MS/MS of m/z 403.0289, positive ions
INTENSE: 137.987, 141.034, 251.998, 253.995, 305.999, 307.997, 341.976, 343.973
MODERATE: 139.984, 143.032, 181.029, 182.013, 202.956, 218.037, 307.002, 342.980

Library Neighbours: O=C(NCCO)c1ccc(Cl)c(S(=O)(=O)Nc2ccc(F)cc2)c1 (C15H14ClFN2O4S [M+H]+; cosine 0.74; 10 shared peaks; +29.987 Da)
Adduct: [M+H]+
Neutral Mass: 402.0208
Formula: C16H16Cl2N2O4S
Fragments: 341.976 C14H10Cl2NO3S+; 305.999 C14H9ClNO3S+; 202.956 C7H4ClO3S+
Smiles: Cc1ccc(NS(=O)(=O)c2cc(C(=O)NCCO)ccc2Cl)cc1Cl
Name: 4-chloro-3-[(3-chloro-4-methylphenyl)sulfamoyl]-N-(2-hydroxyethyl)benzamide
Instrument: Bruker timsTOF Pro 2
Collision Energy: 40 eV
Ccs: 187.3
